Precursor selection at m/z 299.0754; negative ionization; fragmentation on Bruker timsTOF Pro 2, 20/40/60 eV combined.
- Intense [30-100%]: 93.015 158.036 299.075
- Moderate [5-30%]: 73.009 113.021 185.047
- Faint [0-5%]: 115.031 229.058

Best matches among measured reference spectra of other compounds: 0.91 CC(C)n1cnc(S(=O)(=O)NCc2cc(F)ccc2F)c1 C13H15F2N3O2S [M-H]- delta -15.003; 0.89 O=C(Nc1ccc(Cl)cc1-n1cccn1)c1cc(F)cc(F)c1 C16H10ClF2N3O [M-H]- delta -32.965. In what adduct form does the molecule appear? [M-H]-. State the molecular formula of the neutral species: C15H10F2N4O. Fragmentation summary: 113.021 C6H3F2-; 93.015 C6H2F-; 73.009 C6H-. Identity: 3,5-difluoro-N-[3-(4H-1,2,4-triazol-4-yl)phenyl]benzamide. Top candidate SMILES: n1(-c2cccc(NC(=O)c3cc(F)cc(F)c3)c2)cnnc1.
